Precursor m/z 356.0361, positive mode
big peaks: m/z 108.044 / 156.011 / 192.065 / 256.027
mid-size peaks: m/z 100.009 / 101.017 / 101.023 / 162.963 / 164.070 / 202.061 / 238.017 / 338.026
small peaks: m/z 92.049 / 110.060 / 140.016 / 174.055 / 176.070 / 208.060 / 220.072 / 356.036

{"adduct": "[M+H]+", "neutral_mass": "355.0297", "formula": "C13H13N3O5S2", "fragments": "256.027 C10H10NO5S+; 192.065 C10H10NO3+; 156.011 C6H6NO2S+", "smiles": "O=C(O)CCC(=O)Nc1ccc(S(=O)(=O)Nc2nccs2)cc1", "name": "succinylsulfathiazole", "instrument": "Orbitrap ID-X", "collision_energy": "NCE 30%"}
